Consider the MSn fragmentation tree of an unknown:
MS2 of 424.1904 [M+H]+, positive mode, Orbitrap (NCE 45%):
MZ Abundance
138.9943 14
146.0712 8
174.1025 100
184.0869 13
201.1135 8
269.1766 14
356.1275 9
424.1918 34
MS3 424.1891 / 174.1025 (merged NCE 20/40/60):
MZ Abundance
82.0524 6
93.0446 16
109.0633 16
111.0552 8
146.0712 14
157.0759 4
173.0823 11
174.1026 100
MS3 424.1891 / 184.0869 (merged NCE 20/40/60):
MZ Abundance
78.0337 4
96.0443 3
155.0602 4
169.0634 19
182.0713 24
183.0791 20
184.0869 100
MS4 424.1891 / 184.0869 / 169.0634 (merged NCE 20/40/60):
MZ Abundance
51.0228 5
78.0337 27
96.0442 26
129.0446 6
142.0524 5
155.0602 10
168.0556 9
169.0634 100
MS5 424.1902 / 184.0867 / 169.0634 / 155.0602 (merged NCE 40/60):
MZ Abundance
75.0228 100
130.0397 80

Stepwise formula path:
C23H27ClN5O+, minus C13H15ClN2O gives C10H12N3+
C23H27ClN5O+, minus C12H17ClN2O gives C11H10N3+, minus CH3 gives C10H7N3+, minus N gives C10H7N2+
FORMULA	C23H26ClN5O
CLASS	Organoheterocyclic compounds > Piperidines
NAME	1-(2-CHLOROBENZOYL)-N-CYCLOPENTYL-1'H-SPIRO[PIPERIDINE-4,2'-PYRIDO[2,3-B]PYRAZIN]-3'-AMINE
SMILES	O=C(c1ccccc1Cl)N1CCC2(CC1)Nc1cccnc1N=C2NC1CCCC1
